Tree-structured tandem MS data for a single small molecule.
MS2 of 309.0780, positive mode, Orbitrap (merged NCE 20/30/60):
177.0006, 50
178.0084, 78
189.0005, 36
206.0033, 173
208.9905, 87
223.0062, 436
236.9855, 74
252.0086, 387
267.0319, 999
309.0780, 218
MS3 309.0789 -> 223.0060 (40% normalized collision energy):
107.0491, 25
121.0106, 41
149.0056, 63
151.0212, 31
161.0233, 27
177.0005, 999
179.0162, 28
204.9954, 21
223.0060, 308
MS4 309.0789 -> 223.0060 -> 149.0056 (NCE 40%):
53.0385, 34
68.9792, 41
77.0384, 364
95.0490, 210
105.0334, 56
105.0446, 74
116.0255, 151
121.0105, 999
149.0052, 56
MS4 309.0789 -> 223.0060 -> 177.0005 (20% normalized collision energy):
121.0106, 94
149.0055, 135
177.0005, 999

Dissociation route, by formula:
C15H17O5S+ -(C5H10O)-> C10H7O4S+ -(CH2O2)-> C9H5O2S+
Adduct: [M+H]+
Formula: C15H16O5S
Smiles: COc1ccc2cc(C(=O)OC(C)C)sc(=O)c2c1OC
